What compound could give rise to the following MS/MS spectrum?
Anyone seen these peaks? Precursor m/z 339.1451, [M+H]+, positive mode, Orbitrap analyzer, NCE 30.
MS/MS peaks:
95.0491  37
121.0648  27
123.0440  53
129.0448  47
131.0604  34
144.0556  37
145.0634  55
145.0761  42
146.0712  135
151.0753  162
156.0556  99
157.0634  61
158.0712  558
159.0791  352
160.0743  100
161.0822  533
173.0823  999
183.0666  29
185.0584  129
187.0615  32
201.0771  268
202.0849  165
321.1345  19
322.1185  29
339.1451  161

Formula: C18H18N4O3
Smiles: CCOc1ccccc1OCC(=O)NN=C1N=C(N)c2ccccc21
